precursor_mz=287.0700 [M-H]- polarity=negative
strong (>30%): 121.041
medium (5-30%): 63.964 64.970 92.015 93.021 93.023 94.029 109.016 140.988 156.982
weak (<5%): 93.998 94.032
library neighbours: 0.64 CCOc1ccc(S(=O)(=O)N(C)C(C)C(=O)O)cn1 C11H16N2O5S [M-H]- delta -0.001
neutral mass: 288.0780
candidate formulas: C11H16N2O5S (-2.5 ppm), C7H18ClN4O4P (+6.4 ppm), C10H21ClO5S (-8.8 ppm), C14H12N2O5 (+9.2 ppm), C8H15ClF2N4O3 (-9.7 ppm); 51 CHNOPSFCl formulas within 10 ppm
formula: C11H16N2O5S
smiles: CCOc1ccc(S(=O)(=O)N(C)CCC(=O)O)cn1
name: 3-(N-methyl-6-ethoxypyridine-3-sulfonamido)propanoic acid
instrument: Bruker timsTOF Pro 2
collision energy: 60 eV
ccs: 166.8
